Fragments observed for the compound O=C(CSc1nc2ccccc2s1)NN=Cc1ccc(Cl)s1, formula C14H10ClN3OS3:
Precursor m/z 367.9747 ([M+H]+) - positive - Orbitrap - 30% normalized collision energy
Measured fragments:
ms2 <- data.frame(MZ = c(167.994, 172.993, 179.994, 200.988, 207.988),
  int = c(2, 10, 27, 4, 100))
